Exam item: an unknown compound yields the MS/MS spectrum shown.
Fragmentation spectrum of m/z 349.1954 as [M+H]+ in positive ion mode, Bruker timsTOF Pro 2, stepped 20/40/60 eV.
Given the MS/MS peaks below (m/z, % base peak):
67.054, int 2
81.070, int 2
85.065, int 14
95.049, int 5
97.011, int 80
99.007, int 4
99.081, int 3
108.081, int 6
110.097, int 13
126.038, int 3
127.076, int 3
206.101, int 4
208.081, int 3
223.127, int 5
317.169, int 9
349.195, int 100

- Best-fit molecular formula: C19H28N2O2S
- Substructures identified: amide, methoxy, secondary amine, piperidine, thiophene
- Output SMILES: C(c1ccsc1)N(C(=O)CC1(COC)CC1)C1CC12CCNCC2
